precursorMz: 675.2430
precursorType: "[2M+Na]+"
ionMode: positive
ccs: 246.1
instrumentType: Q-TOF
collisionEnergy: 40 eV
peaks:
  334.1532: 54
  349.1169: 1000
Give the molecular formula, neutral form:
C18H18N2O4
Major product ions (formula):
349.1169 C18H18N2NaO4+
